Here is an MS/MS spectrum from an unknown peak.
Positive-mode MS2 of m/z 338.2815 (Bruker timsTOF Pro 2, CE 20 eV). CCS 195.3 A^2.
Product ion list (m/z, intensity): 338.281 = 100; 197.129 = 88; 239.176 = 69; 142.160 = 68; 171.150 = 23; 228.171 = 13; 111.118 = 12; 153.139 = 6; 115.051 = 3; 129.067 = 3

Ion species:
[M+H]+
Neutral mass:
337.2729
Identify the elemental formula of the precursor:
C19H36N3O2+
Assign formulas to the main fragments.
239.176 C13H23N2O2+, 197.129 C10H17N2O2+, 142.160 C9H20N+
Assignment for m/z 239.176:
C13H23N2O2+
Assign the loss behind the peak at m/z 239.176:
C6H13N
What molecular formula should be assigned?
C19H35N3O2
What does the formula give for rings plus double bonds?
4
What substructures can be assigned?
amide; urea; long alkyl chain
Structural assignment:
CN(C(=O)NCCC(=O)NC1CCCCC1)C1CCCCCCC1
